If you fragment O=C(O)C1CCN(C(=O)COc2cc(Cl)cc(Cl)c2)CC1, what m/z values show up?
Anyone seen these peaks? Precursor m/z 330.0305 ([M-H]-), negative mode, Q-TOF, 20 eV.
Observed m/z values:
330.031 100 C14H14Cl2NO4-
228.034 4 C11H12Cl2N-
160.957 86 C6H3Cl2O-
128.072 21 C6H10NO2-
Collision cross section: 181.8
